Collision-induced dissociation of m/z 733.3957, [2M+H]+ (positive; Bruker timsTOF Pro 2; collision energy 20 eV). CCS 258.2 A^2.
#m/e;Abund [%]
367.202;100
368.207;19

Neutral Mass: 366.1943
Formula: C22H26N2O3
Fragments: 367.202 C22H27N2O3+
